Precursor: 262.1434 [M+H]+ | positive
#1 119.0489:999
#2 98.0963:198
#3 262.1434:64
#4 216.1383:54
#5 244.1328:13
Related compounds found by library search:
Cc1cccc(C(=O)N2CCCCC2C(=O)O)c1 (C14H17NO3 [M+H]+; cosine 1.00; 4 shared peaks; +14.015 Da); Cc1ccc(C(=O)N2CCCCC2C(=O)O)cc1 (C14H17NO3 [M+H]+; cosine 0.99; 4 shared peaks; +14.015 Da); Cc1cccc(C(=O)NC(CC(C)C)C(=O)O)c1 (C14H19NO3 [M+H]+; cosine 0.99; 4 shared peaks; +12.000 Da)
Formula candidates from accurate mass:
C13H21F2NS (-0.6 ppm), C15H19NO3 (-1.4 ppm), C10H20ClN5O (+1.9 ppm), C9H20N5O2P (+2.5 ppm), C8H16FN7O2 (+4.5 ppm); 7 CHNOPSFCl formulas within 5 ppm
What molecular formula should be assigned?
C15H19NO3
Write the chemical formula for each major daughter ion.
216.1383 C14H18NO+, 119.0489 C8H7O+, 98.0963 C6H12N+
Total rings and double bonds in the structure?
7
Elucidated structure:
Cc1ccccc1C(=O)NC1(C(=O)O)CCCCC1
Which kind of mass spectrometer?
Orbitrap ID-X
Energy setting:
NCE 15%
